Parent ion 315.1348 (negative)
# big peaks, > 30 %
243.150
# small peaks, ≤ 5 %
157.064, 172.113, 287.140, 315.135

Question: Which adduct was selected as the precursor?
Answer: [M-H]-
Question: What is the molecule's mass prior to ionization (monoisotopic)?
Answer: 316.1423
Question: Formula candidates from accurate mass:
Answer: C15H22F2N2OS (0.0 ppm), C17H20N2O4 (-0.7 ppm), C10H26ClN4O3P (-3.3 ppm), C11H26Cl2N4O2 (-3.8 ppm), C20H22ClF (+8.4 ppm); 46 CHNOPSFCl formulas within 10 ppm
Question: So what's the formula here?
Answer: C17H20N2O4
Question: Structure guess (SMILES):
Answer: O=C(O)C(=O)N1CCN(C(=O)Cc2ccc3c(c2)CCC3)CC1
Question: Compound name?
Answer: 2-{4-[2-(2,3-dihydro-1H-inden-5-yl)acetyl]piperazin-1-yl}-2-oxoacetic acid
Question: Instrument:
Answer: Bruker timsTOF Pro 2
Question: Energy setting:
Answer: 20 eV
Question: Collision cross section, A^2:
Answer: 190.4
